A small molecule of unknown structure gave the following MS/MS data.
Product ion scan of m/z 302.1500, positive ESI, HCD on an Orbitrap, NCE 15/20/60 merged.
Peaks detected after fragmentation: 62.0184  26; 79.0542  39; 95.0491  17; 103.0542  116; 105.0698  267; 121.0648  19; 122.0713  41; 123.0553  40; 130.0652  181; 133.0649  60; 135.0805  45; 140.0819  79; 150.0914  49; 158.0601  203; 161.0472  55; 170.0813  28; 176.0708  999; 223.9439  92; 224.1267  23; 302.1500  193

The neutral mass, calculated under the [M+H]+ assumption, is 302.1500 - 1.0073 = 301.1427 Da.
14 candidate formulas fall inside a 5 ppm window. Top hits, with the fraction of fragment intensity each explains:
C16H19N3O3 +0.3 ppm, 94%
C11H20ClN7O +3.1 ppm, 74%
C10H20N7O2P +3.7 ppm, 85%
Fragment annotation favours C16H19N3O3, with a +0.3 ppm error and RDBE of 9.
Fragment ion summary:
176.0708 C10H10NO2+, loss of C6H10N2O
161.0472 C9H7NO2+, loss of C7H13N2O
158.0601 C10H8NO+, loss of C6H12N2O2
150.0914 C9H12NO+, loss of C7H8N2O2
140.0819 C6H10N3O+, loss of C10H10O2
133.0649 C9H9O+, loss of C7H11N3O2
130.0652 C9H8N+, loss of C7H12N2O3
105.0698 C8H9+, loss of C8H11N3O3
103.0542 C8H7+, loss of C8H13N3O3
Fragment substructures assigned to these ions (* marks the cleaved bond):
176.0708 *C(=O)N1CCc2ccc(O)cc2C1
158.0601 *C(=O)N1CCc2ccc(*)cc2C1
150.0914 *N1CCc2ccc(O)cc2C1
133.0649 *CCc1ccc(O)cc1C*
It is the C16H19N3O3 compound drawn as CCc1onc(C)c1NC(=O)N1CCc2ccc(O)cc2C1.
